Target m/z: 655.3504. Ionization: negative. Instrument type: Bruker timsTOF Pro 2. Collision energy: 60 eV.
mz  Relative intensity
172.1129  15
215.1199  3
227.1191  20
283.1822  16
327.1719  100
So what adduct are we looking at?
[2M-H]-
Mass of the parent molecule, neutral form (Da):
328.1787
Based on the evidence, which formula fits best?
C19H24N2O3
Calculated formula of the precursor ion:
C38H47N4O6-
Fragmentation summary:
327.1719 C19H23N2O3-; 283.1822 C18H23N2O-; 227.1191 C14H15N2O-; 215.1199 C13H15N2O-; 172.1129 C12H14N-
Putative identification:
1-[1-(2-methylpropyl)-1H-indole-3-carbonyl]piperidine-4-carboxylic acid
Give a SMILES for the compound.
CC(C)Cn1cc(C(=O)N2CCC(C(=O)O)CC2)c2ccccc21
